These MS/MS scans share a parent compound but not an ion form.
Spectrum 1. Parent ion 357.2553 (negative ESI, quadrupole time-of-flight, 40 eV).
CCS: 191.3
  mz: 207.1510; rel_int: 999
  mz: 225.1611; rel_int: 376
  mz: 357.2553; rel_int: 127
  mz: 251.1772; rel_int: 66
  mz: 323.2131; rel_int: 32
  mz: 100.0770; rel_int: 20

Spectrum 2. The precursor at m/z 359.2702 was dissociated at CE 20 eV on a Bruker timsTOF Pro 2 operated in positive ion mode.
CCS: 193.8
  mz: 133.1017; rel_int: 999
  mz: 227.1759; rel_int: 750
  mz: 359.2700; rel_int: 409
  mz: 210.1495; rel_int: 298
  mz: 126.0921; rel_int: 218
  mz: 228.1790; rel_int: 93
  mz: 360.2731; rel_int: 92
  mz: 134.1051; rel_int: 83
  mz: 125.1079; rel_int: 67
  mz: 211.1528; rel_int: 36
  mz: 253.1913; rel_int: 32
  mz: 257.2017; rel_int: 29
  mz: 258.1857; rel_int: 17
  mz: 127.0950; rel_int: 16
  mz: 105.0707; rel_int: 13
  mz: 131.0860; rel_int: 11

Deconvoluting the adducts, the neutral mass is 358.2626 from 357.2553 as [M-H]-, 358.2629 from 359.2702 as [M+H]+.
Question: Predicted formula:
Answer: C22H34N2O2
Question: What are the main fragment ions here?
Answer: from the [M+H]+ precursor, 227.1759 C12H23N2O2+, 210.1495 C12H20NO2+, 133.1017 C10H13+, 126.0921 C7H12NO+, 125.1079 C7H13N2+
Question: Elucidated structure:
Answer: Cc1cccc(C)c1C(C)NC(=O)C1CCC(NC(=O)C(C)(C)C)CC1
